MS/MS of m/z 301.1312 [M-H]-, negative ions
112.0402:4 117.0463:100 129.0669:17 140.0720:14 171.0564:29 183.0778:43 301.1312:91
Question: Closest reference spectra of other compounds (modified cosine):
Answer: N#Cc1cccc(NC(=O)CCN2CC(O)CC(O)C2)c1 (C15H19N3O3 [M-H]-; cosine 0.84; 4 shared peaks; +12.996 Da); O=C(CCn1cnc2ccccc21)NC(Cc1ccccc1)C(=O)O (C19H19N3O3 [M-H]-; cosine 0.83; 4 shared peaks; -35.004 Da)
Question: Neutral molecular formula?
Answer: C15H18N4O3
Question: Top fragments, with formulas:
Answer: 183.0778 C8H11N2O3-; 171.0564 C10H7N2O-; 140.0720 C7H10NO2-; 129.0669 C5H9N2O2-; 117.0463 C7H5N2-; 112.0402 C5H6NO2-
Question: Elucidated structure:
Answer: N#Cc1ccccc1NC(=O)CCN1CC(O)CC1C(N)=O
Question: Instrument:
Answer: Bruker timsTOF Pro 2
Question: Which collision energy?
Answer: 20 eV
Question: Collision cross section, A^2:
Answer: 168.5
